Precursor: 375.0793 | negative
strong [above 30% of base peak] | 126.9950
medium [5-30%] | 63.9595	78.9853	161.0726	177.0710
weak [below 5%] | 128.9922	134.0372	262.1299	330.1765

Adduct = [M-H]-
Formula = C15H21ClN2O5S
Fragments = 126.9950 C6H4ClO-, 78.9853 CH3O2S-
Smiles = CC1CN(CCOc2ccc(C(=O)O)cc2Cl)CCN1S(C)(=O)=O
Name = 3-chloro-4-{2-[(3R)-4-methanesulfonyl-3-methylpiperazin-1-yl]ethoxy}benzoic acid
Instrument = Bruker timsTOF Pro 2
Collision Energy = 40 eV
Ccs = 200.7
